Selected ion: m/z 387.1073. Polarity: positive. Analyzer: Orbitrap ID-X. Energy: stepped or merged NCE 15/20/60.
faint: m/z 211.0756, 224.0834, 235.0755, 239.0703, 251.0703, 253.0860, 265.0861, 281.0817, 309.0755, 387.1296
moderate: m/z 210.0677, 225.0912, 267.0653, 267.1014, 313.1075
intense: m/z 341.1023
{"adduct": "[M+H]+", "formula": "C20H18O8", "smiles": "c1(OC)c(-c2ccc(O)cc2)cc(OC)c(C2=CC(=O)OC2CC(=O)O)c1O", "name": "Terphenolide"}
